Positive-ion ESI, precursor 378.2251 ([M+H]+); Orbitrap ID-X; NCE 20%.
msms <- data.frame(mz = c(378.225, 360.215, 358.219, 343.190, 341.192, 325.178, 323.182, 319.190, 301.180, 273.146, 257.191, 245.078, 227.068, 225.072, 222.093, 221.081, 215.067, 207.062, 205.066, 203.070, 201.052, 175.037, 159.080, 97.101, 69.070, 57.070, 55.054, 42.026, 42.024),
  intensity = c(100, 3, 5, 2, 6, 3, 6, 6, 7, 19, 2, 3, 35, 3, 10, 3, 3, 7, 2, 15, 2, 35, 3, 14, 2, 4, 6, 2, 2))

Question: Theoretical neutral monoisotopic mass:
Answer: 377.2178
Question: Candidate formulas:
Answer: C19H30F3NO3 (+0.1 ppm), C17H27N7O3 (+0.8 ppm), C17H35N3O2S2 (+2.0 ppm), C16H32ClN5O3 (-4.1 ppm); 17 CHNOPSFCl formulas within 5 ppm
Question: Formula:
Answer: C19H30F3NO3
Question: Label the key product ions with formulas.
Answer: 273.146 C15H20F3O+; 227.068 C12H10F3O+; 203.070 C12H11O3+; 175.037 C8H6F3O+; 97.101 C7H13+
Question: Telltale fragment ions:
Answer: 57.070 = butyl cation
Question: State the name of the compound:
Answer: Amiselimod
Question: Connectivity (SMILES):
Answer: CCCCCCCOc1ccc(CCC(N)(CO)CO)cc1C(F)(F)F
